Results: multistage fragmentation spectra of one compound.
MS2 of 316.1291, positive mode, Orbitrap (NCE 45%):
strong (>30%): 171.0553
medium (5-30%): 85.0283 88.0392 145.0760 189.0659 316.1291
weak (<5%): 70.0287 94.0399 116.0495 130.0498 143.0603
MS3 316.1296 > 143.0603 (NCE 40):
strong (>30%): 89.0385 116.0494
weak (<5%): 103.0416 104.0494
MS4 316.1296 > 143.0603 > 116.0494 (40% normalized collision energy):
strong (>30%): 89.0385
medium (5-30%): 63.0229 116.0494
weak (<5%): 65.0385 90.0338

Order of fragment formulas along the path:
C16H18N3O4+ -(C7H11NO4)-> C9H7N2+ -(CHN)-> C8H6N+
Adduct	[M+H]+
Formula	C16H17N3O4
Smiles	O=C(O)CC1CN(C(=O)c2cncn2-c2ccccc2)CCO1
